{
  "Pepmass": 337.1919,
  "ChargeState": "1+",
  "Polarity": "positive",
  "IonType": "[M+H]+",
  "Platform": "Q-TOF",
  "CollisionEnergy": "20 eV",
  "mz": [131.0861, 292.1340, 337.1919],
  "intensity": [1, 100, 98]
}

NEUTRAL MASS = 336.1838
CANDIDATE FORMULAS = C21H24N2O2 (+2.5 ppm), C13H29ClN6S (-5.0 ppm), C10H24N8O5 (-7.0 ppm); 32 CHNOPSFCl formulas within 10 ppm
FORMULA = C21H24N2O2
SMILES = Cc1ccc(C(=O)N(C)C)cc1NC(=O)C1CCCc2ccccc21
